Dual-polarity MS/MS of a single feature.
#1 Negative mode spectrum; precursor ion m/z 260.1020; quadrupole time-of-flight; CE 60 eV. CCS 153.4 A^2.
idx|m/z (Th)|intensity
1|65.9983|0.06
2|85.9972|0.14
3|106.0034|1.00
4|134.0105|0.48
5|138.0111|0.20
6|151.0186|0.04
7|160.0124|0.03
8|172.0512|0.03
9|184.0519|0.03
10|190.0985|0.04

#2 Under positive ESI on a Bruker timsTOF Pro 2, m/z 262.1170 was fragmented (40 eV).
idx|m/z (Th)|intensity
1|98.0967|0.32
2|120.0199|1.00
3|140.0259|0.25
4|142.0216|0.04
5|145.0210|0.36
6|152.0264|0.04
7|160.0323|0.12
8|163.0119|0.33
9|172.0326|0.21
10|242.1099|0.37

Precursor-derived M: 261.1093 from 260.1020 as [M-H]-; 261.1097 from 262.1170 as [M+H]+.
FORMULA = C11H14F3N3O
FRAGMENTS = from the [M-H]- precursor, 190.0985 C10H12N3O-, 160.0124 C5HF3N3-, 138.0111 C5HFN3O-, 134.0105 C4HF3N2-, 106.0034 C4N3O-
SMILES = O=C(c1cn[nH]c1C(F)(F)F)N1CCCCCC1
